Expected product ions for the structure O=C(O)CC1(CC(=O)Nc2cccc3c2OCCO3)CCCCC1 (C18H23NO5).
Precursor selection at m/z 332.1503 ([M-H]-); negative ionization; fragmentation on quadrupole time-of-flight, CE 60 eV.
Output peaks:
-----
94.029:999
95.013:50
120.045:57
122.025:902
137.098:53
149.012:229
150.056:88
244.134:53
-----
